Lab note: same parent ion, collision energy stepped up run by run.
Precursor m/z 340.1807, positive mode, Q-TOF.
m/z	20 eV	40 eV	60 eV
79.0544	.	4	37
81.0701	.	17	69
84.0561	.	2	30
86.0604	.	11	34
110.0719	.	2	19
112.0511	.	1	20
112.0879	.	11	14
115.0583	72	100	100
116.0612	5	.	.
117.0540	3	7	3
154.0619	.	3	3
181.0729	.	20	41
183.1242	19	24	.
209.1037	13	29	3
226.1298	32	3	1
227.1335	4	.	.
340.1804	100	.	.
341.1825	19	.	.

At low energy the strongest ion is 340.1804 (C15H26N5O2S+), but at high energy 115.0583 (C6H11S+) outgrows it.
Give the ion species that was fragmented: [M+H]+
Annotate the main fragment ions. 226.1298 C9H16N5O2+, 209.1037 C9H13N4O2+, 183.1242 C8H15N4O+, 181.0729 C7H9N4O2+, 115.0583 C6H11S+, 112.0879 C5H10N3+, 112.0511 C4H6N3O+, 110.0719 C5H8N3+
What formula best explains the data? C15H25N5O2S
Which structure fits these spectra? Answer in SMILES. CCn1cnnc1C1CN(C(=O)NCC2(C)CCCS2)CCO1
Give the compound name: 2-(4-ethyl-4H-1,2,4-triazol-3-yl)-N-[(2-methylthiolan-2-yl)methyl]morpholine-4-carboxamide
